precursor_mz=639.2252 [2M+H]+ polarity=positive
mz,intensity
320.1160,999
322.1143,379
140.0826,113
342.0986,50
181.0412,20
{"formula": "C16H18ClN3O2", "fragments": "320.1160 C16H19ClN3O2+, 140.0826 C6H10N3O+", "rdbe": "9", "groups": "amide, benzene ring, pyrazole, aryl chloride", "name": "N-(8-chloro-2,3,4,5-tetrahydro-1-benzoxepin-5-yl)-2-(5-methyl-1H-pyrazol-3-yl)acetamide", "smiles": "C1CCC(NC(=O)Cc2cc(C)[nH]n2)c2ccc(Cl)cc2O1", "instrument": "Bruker timsTOF Pro 2", "collision_energy": "20 eV", "ccs": "238.8"}
